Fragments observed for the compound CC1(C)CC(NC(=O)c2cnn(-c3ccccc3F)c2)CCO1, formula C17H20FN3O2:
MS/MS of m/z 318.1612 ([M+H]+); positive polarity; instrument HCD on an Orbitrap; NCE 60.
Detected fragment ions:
41.0386/3% C3H5+,55.0542/13% C4H7+,56.0495/5% C3H6N+,67.0541/16% C5H7+,69.0698/34% C5H9+,95.0855/18% C7H11+,122.0400/6%,134.0401/6%,161.0511/4% C9H6FN2+,162.0350/4%,163.0667/12% C9H8FN2+,189.0460/100% C10H6FN2O+
